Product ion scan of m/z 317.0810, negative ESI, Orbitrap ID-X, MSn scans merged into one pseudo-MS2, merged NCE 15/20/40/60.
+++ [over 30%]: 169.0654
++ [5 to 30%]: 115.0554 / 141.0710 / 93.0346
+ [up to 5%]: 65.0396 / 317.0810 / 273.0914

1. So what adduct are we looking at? [M-H]-
2. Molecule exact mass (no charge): 318.0892
3. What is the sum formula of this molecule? C20H14O4
4. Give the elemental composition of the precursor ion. C20H13O4-
5. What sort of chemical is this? Benzenoids > Benzene and substituted derivatives > Benzophenones
6. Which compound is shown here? Fendizoic acid
7. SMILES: O=C(O)c1ccccc1C(=O)c1ccc(O)c(-c2ccccc2)c1
